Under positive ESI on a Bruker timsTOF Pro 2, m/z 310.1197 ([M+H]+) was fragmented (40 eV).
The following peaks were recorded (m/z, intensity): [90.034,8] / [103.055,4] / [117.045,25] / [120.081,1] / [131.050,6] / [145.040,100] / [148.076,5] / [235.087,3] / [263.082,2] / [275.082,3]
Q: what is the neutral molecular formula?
C17H15N3O3
So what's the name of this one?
3-{2-[(1H-indazol-7-yl)formamido]ethyl}benzoic acid
Proposed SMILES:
O=C(O)c1cccc(CCNC(=O)c2cccc3cn[nH]c23)c1
